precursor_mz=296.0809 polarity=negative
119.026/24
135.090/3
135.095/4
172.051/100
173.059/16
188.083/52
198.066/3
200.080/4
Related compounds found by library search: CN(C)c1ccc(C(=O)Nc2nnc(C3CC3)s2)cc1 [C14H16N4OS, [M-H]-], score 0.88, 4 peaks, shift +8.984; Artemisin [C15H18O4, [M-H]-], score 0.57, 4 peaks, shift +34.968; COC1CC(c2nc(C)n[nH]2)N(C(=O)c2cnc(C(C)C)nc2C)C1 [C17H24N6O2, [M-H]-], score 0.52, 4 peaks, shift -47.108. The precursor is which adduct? [M-H]-. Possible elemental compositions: C13H16ClN3O3 (+0.5 ppm), C14H11F4N3 (-2.5 ppm), C10H16FNO8 (+7.3 ppm); 35 CHNOPSFCl formulas within 10 ppm. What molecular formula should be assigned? C13H16ClN3O3. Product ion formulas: 188.083 C10H10N3O-; 172.051 C9H6N3O-. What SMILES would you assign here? CC(C)c1ncc(Cl)c(C(=O)NC2(C(=O)O)CCC2)n1. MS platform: Bruker timsTOF Pro 2. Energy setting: 60 eV. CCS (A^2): 174.0.
